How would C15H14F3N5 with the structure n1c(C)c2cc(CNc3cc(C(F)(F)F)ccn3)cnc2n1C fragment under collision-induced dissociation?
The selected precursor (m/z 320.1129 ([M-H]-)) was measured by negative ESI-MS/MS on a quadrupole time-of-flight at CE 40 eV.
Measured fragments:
mz: [146.072, 146.022, 285.082, 153.027, 173.033, 171.067, 245.071, 280.102, 238.065, 250.109, 260.095, 126.017, 320.112, 303.088, 233.083, 265.078]
RelativeIntensity: [999, 267, 101, 96, 90, 72, 70, 65, 59, 58, 56, 52, 47, 47, 47, 41]
assignment: ["C8H8N3-", "C6H3F3N-", "C14H9F2N5-", "C7H3F2N2-", "C7H4F3N2-", null, null, "C15H11FN5-", null, "C14H12N5-", "C15H10N5-", "C6H2F2N-", "C15H13F3N5-", "C15H10F3N4-", "C14H9N4-", "C14H8FN5-"]
CCS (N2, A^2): 175.3
